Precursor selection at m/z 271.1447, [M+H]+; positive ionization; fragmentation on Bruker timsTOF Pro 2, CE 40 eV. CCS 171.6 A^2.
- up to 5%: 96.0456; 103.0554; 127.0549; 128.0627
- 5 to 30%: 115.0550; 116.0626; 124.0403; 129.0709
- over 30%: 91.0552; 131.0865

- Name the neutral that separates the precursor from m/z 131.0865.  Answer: C6H8N2O2
- Which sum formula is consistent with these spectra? C16H18N2O2
- Which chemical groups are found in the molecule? amide, benzene ring
- Deduced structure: CCc1nc(C(=O)NC2CC(c3ccccc3)C2)co1
